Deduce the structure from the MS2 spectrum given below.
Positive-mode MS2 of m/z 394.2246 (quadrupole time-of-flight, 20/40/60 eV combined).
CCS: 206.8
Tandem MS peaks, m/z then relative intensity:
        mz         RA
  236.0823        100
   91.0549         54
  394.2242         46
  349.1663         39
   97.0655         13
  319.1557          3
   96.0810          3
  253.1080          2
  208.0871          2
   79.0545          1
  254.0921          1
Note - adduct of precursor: [M+H]+
Molecular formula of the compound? C22H27N5O2
Write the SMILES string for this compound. CN(C)C1(CNC(=O)c2cnc3c(cnn3Cc3ccccc3)c2)CCOCC1
